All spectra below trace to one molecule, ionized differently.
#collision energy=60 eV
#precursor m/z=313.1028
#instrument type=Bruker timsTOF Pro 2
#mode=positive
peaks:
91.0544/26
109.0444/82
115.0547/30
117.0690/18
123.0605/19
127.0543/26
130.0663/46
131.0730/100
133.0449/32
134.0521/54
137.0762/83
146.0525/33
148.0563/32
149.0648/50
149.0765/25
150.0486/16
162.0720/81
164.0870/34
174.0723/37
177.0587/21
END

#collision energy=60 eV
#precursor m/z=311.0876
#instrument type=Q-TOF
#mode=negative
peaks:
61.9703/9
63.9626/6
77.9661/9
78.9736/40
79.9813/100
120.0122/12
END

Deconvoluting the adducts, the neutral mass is 312.0955 from 313.1028 as [M+H]+, 312.0949 from 311.0876 as [M-H]-.
formula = C14H17FN2O3S
fragments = from the [M-H]- precursor, 120.0122 C3H6NO2S-; 79.9813 H2NO2S-; 78.9736 HNO2S-; 77.9661 NO2S-; 61.9703 NOS-
smiles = C1c2c(C)cc(F)cc2CCN1C(=O)C1(S(N)(=O)=O)CC1
